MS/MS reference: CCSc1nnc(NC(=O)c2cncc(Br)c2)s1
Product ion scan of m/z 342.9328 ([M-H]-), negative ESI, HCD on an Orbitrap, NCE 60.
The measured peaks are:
small (below 5%) | 57.975 155.944
medium (5-30%) | 41.998 [CNO-] 78.918 [Br-] 180.940
large (above 30% of base peak) | 223.945
